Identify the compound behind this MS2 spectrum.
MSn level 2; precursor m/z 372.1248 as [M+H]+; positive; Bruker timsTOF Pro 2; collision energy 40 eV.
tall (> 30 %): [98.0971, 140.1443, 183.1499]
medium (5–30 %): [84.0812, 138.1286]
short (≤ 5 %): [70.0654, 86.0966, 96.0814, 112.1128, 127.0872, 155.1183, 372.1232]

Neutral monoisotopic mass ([M+H]+): 372.1248 - 1.0073 = 371.1175 Da
Filtering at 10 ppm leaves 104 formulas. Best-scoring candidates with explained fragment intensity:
C11H21N3O11 -0.2 ppm, 100%
C17H23Cl2N3O2 +2.1 ppm, 100%
C12H25N3O6S2 -2.6 ppm, 100%
While C17H23Cl2N3O2 and C11H21N3O11 explain an equal share of the peaks, the assignment goes to C17H23Cl2N3O2 (+2.1 ppm, RDBE 7).
Annotated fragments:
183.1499 C10H19N2O+, loss of C7H5Cl2NO
155.1183 C8H15N2O+, loss of C9H9Cl2NO
140.1443 C9H18N+, loss of C8H6Cl2N2O2
138.1286 C9H16N+, loss of C8H8Cl2N2O2
127.0872 C6H11N2O+, loss of C11H13Cl2NO
98.0971 C6H12N+, loss of C11H12Cl2N2O2
84.0812 C5H10N+, loss of C12H14Cl2N2O2; tetrahydropyridinium (piperidine type)
Substructures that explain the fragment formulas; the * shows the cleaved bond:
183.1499 *C(=O)NC1CCN(CCCC)CC1
155.1183 *CCN1CCC(NC(*)=O)CC1
140.1443 *C1CCN(CCCC)CC1
138.1286 *C1CCN(CCCC)CC1
Hit: N-(1-butylpiperidin-4-yl)-N'-(2,4-dichlorophenyl)ethanediamide, C17H23Cl2N3O2, N(C(=O)C(=O)Nc1ccc(Cl)cc1Cl)C1CCN(CCCC)CC1
